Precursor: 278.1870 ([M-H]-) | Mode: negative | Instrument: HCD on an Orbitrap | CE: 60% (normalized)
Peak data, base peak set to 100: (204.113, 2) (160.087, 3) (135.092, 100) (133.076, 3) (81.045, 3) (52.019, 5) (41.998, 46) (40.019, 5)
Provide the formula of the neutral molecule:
C15H25N3O2
Connectivity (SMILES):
C1CCc2[nH]nc(C(=O)NC(CO)C(C)CC)c2CC1
